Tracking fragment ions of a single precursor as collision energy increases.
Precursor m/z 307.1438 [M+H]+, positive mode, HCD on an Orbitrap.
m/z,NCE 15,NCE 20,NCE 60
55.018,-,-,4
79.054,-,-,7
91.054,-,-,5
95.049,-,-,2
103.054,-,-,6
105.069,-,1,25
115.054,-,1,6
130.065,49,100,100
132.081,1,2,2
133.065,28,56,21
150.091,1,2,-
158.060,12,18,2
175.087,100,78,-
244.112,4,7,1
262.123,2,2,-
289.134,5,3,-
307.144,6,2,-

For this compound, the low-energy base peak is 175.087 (C10H11N2O+) and the high-energy base peak is 130.065 (C9H8N+).
{"formula": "C19H18N2O2", "smiles": "O=C(Cc1c[nH]c2ccccc12)NC1c2ccccc2CC1O"}
